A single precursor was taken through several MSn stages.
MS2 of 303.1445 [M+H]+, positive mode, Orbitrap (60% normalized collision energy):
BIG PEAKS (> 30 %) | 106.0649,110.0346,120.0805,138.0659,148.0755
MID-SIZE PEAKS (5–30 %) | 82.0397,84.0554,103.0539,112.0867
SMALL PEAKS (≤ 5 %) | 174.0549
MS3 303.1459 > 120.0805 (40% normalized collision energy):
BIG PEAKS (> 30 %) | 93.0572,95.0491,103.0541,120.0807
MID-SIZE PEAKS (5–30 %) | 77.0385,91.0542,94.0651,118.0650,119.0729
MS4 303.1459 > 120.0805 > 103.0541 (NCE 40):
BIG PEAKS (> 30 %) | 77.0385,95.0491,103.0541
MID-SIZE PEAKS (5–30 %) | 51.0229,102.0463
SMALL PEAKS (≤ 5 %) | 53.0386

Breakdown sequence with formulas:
C15H19N4O3+ -(C7H9N3O3)-> C8H10N+ -(H3N)-> C8H7+
1. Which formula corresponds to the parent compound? C15H18N4O3
2. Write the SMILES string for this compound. CCn1ccc(NC(=O)Nc2cccc(CCC(=O)O)c2)n1
